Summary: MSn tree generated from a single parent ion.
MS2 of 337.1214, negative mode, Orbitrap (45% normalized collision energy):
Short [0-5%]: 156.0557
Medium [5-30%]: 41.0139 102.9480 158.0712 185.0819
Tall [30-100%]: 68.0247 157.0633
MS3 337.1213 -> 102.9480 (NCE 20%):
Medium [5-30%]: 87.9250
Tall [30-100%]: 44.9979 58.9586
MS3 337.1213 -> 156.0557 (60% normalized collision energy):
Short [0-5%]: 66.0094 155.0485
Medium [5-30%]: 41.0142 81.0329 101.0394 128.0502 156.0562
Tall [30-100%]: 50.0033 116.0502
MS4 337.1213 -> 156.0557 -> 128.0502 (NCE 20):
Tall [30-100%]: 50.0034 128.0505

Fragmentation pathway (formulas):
C19H18ClN4- -(C10H12ClN)-> C9H6N3- -(N2)-> C9H6N-
1. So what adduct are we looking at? [M-H]-
2. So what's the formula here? C19H19ClN4
3. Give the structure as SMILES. Clc1cccc(C2(CNC(c3ccccc3)c3ncn[nH]3)CC2)c1
4. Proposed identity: {[1-(3-chlorophenyl)cyclopropyl]methyl}[phenyl(4H-1,2,4-triazol-3-yl)methyl]amine
